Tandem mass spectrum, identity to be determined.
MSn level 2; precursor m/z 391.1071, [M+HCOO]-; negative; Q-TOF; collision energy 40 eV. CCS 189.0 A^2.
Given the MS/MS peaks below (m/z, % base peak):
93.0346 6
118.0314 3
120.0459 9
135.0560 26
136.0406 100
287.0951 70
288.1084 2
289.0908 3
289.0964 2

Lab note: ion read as [M+HCOO]-, so M = 391.1071 - 44.9982 = 346.1089 Da.
Accurate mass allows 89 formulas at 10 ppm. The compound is C18H19ClN2O3 (+1.4 ppm, 10 rings plus double bonds).
Annotated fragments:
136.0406 C7H6NO2-, loss of C12H14ClNO3
120.0459 C7H6NO-, loss of C12H14ClNO4
93.0346 C6H5O-, loss of C13H15ClN2O4
This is 4-({[3-(4-chlorophenyl)propyl]carbamoyl}methoxy)benzamide (C18H19ClN2O3): NC(=O)c1ccc(OCC(=O)NCCCc2ccc(Cl)cc2)cc1
